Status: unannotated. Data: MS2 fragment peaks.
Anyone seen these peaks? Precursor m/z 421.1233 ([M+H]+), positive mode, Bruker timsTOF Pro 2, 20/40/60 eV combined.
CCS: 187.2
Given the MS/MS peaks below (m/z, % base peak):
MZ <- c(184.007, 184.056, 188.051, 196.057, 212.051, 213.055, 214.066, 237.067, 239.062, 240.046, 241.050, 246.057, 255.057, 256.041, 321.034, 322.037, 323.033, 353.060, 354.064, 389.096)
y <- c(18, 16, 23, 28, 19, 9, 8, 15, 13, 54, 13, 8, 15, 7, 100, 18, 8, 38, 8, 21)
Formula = C20H21FN2O5S
Smiles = COC(=O)c1cc(NC(=O)c2cccc(S(=O)(=O)NC3CCCC3)c2)ccc1F
